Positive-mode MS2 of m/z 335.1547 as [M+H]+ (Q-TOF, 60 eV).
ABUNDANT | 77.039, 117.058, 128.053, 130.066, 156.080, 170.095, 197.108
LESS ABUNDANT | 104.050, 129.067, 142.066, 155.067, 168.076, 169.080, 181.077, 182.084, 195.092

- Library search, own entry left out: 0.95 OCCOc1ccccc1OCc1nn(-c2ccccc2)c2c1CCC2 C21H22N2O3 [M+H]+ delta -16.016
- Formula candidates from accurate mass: C11H25F3N4S2 (+0.4 ppm), C16H22N4O2S (+3.2 ppm), C17H23N2O3P (+8.4 ppm); 52 CHNOPSFCl formulas within 10 ppm
- MolecularFormula: C16H22N4O2S
- Can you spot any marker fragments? 77.039 = phenyl
- Total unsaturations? 8
- Present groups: sulfonamide, benzene ring, pyrazole
- Write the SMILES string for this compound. CCN(C)S(=O)(=O)NCc1nn(-c2ccccc2)c2c1CCC2
